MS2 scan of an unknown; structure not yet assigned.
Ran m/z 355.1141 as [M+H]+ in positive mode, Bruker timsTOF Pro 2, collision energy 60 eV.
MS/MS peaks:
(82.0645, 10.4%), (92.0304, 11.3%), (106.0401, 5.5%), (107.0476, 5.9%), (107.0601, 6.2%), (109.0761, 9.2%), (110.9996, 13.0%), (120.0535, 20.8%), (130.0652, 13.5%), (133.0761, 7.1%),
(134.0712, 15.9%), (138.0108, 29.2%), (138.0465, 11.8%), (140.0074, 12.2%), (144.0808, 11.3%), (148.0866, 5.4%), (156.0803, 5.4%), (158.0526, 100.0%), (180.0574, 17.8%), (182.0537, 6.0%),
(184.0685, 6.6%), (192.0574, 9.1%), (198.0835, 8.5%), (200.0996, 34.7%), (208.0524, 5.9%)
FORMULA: C16H17ClF2N4O
SMILES: O=C1C(Nc2cnn(CC(F)F)c2)CCCN1c1ccccc1Cl
